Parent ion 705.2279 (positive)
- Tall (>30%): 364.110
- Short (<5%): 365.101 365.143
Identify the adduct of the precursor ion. [2M+Na]+
Formula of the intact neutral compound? C18H19N3O2S
Instrument: Bruker timsTOF Pro 2
Which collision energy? 20 eV
Collision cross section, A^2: 242.0
